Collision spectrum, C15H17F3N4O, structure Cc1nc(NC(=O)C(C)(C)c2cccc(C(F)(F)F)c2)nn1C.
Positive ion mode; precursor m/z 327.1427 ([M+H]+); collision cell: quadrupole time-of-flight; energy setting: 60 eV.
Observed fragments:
159.042 = 100, 109.045 = 14, 113.083 = 8, 167.067 = 4, 239.129 = 3, 187.073 = 3, 123.067 = 3, 115.055 = 3, 139.036 = 3
Ion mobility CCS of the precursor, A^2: 178.7
